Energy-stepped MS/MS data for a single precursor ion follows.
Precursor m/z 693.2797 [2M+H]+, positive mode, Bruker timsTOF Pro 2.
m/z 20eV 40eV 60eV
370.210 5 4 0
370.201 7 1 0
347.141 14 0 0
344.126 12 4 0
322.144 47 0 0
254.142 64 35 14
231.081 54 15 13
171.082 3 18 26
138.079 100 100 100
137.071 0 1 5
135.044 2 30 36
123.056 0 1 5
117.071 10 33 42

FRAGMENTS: 138.079 C7H10N2O+, 117.071 C9H9+
FORMULA: C18H22N2O3S
SMILES: CCS(=O)(=O)Nc1ccc(NC2CCc3ccccc32)cc1OC
